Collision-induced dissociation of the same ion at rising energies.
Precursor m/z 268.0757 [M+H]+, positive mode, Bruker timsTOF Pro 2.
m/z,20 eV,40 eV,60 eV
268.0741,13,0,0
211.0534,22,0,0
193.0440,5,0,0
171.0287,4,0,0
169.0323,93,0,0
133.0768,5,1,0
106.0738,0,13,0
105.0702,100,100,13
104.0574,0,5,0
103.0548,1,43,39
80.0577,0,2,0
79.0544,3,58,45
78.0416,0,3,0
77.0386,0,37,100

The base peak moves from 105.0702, C8H9+, at the lowest energy to 77.0386, C6H5+, at the highest.
fragments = 169.0323 C8H9O2S+; 105.0702 C8H9+; 103.0548 C8H7+; 79.0544 C6H7+; 77.0386 C6H5+
formula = C11H13N3O3S
smiles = CCc1cccc(S(=O)(=O)Nc2nonc2C)c1
